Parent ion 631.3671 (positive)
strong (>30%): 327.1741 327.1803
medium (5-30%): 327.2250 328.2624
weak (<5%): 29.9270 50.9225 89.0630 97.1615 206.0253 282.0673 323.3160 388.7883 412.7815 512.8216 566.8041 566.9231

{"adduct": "[2M+Na]+", "neutral_mass": "304.1899", "formula": "C16H24N4O2", "fragments": "327.1803 C16H24N4NaO2+", "smiles": "CCN(CC(N)=O)C(=O)c1ccc(N2CCC(C)CC2)nc1", "name": "2-{N-ethyl-1-[6-(4-methylpiperidin-1-yl)pyridin-3-yl]formamido}acetamide", "instrument": "Bruker timsTOF Pro 2", "collision_energy": "20/40/60 eV combined", "ccs": "262.0"}
